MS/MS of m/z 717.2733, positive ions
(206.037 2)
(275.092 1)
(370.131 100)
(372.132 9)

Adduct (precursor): [2M+Na]+. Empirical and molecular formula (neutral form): C16H21N5O2S. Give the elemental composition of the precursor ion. C32H42N10NaO4S2+. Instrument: Bruker timsTOF Pro 2. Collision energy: 60 eV. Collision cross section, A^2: 259.7.
